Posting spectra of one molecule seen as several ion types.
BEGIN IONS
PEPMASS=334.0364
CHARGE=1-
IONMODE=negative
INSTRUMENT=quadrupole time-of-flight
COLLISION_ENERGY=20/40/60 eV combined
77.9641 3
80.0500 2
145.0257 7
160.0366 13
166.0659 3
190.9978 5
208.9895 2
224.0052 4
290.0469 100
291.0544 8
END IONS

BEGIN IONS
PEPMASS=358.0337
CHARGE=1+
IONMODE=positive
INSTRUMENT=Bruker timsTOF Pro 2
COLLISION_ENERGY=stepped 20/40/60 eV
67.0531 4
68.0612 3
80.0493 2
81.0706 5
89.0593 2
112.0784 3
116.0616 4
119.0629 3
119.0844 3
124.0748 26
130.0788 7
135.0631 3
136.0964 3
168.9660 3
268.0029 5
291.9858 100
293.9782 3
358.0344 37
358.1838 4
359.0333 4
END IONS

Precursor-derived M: 335.0437 from 334.0364 as [M-H]-, 335.0445 from 358.0337 as [M+Na]+.
- Empirical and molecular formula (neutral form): C13H12F3NO4S
- Identify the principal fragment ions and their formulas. from the [M-H]- precursor, 290.0469 C12H11F3NO2S-, 145.0257 C7H4F3-, 77.9641 NO2S-
- SMILES: OC(=O)c1ccc(C(F)(F)F)cc1S(=O)(=O)NC1C=CCC1
- Identify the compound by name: 2-[(cyclopent-2-en-1-yl)sulfamoyl]-4-(trifluoromethyl)benzoic acid
